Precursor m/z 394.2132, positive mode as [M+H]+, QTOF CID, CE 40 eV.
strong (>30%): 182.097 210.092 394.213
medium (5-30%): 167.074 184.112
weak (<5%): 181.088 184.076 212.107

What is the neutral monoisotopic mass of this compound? 393.2052. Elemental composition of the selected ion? C23H28N3O3+. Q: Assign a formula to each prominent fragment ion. 210.092 C14H12NO+, 184.112 C13H14N+, 182.097 C13H12N+. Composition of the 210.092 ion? C14H12NO+. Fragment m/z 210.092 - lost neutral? C9H16N2O2. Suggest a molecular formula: C23H27N3O3. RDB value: 12. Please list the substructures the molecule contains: amide; carbamate; benzene ring; pyridine; piperidine. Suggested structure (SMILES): Cc1ccc2nc(C3CC3)cc(C(=O)N3CCC(C4(C)COC(=O)N4)CC3)c2c1.
